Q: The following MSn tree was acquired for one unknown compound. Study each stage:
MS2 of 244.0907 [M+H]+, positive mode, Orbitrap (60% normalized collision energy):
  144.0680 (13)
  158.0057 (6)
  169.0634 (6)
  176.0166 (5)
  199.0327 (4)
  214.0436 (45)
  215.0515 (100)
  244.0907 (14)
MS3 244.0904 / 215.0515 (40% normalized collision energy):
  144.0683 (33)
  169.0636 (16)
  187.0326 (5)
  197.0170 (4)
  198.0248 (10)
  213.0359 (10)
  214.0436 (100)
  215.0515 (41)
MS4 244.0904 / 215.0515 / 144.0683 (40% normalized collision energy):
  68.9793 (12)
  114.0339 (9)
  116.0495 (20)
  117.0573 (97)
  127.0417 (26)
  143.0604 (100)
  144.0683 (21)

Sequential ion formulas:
C13H14N3S+, minus C2H5 gives C11H9N3S+
Q: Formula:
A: C13H13N3S
Q: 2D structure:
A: CCCc1nc2c(N)nc3ccccc3c2s1
